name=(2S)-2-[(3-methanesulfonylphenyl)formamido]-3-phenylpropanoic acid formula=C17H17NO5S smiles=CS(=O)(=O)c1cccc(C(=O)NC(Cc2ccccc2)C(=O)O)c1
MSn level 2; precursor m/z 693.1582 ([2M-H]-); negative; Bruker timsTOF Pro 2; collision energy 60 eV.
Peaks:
302.0852 [999] <C16H16NO3S->
155.0171 [855] <C7H7O2S->
198.0227 [216] <C8H8NO3S->
346.0751 [178] <C17H16NO5S->
78.9855 [111] <CH3O2S->
196.0068 [56] <C8H6NO3S->
92.0260 [43]
139.9936 [26] <C6H4O2S->
